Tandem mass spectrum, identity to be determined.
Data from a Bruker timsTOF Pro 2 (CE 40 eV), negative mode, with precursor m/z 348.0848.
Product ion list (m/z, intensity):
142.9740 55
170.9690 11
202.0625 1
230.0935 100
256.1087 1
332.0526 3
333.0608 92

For [M-H]- the neutral molecule weighs 348.0848 + 1.0073 = 349.0921.
At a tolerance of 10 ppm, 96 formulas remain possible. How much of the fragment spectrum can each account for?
C16H19N3O2S2 +0.6 ppm, 100%
C12H15F3N5O2P +1.5 ppm, 95%
C9H16F4N5O3P -1.8 ppm, 94%
Fragment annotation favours C16H19N3O2S2, with a +0.6 ppm error and RDBE of 9.
Formulas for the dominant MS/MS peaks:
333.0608 C15H15N3O2S2-, loss of a methyl radical (CH3)
170.9690 C5H3N2OS2-, loss of C11H15NO
142.9740 C4H3N2S2-, loss of C12H15NO2
Verdict: CN(CC)C(=O)c1cccc(C(=O)Nc2nc(C)c(SC)s2)c1 (formula C16H19N3O2S2).
